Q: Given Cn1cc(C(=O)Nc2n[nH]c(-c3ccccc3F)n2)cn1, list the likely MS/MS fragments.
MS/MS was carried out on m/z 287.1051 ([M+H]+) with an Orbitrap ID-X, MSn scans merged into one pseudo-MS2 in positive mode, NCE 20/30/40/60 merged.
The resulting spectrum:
tall, above 30% of base peak: 109.0394 [C5H5N2O+]
medium, 5-30%: 53.0385	82.0286
short, below 5%: 42.0338	287.1052 [C13H12FN6O+]	54.0338	55.0178
